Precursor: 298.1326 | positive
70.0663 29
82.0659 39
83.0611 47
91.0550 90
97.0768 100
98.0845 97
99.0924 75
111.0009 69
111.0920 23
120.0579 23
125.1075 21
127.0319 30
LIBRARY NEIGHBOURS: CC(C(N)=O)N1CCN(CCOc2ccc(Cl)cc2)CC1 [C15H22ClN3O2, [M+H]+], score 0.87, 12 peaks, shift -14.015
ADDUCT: [M+H]+
FORMULA: C14H20ClN3O2
FRAGMENTS: 111.0009 C6H4Cl+, 99.0924 C5H11N2+, 98.0845 C5H10N2+, 97.0768 C5H9N2+, 91.0550 C7H7+
RDBE: 6
SMILES: c1cc(OCCN2CCN(CC(N)=O)CC2)ccc1Cl
INSTRUMENT: Bruker timsTOF Pro 2
COLLISION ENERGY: 60 eV
CCS: 170.6
